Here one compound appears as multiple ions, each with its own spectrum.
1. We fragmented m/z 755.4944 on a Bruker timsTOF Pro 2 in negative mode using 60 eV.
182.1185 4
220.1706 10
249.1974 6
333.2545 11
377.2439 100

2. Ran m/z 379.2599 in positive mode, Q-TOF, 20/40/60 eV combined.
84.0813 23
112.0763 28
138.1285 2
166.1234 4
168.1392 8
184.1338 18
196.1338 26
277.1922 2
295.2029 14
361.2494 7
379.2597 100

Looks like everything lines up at 378.2508 from 755.4944 as [2M-H]-; 378.2526 from 379.2599 as [M+H]+ neutral.
MolecularFormula: C21H34N2O4
Assign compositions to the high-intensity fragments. from the [M+H]+ precursor, 295.2029 C16H27N2O3+, 196.1338 C11H18NO2+, 184.1338 C10H18NO2+, 112.0763 C6H10NO+, 84.0813 C5H10N+
Putative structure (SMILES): CCC(C)C(=O)N1CCCC(C(=O)N2CCC(C(=O)O)C3CCCCC32)C1
